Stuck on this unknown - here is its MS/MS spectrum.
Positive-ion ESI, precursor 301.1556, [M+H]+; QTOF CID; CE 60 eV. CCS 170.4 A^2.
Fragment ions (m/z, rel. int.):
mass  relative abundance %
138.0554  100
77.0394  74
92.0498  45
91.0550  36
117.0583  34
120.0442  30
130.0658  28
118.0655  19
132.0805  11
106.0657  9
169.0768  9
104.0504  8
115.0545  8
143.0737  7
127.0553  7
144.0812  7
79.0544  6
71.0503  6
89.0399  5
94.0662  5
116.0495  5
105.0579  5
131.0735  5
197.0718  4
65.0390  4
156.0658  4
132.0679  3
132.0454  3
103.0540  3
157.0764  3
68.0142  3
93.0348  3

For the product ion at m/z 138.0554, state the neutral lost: C10H13NO
Can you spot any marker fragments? 77.0394 = phenyl
Molecular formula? C17H20N2O3
Proposed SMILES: CC(C)c1cc(C(=O)N(c2ccccc2)C2CCOC2)no1
